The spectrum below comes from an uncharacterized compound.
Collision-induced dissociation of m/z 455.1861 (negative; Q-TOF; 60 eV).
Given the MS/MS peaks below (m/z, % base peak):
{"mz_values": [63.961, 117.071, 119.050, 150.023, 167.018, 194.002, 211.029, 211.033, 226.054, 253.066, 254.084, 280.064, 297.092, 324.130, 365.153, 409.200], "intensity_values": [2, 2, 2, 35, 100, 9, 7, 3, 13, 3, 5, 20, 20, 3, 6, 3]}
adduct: [M+HCOO]-
precursor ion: C21H31N2O7S-
fragments: 280.064 C13H14NO4S-; 167.018 C8H7O2S-; 150.023 C4H8NO3S-
formula: C20H30N2O5S
smiles: CC1(CO)CCCC1NC(=O)CCc1ccc(S(=O)(=O)N2CCOCC2)cc1
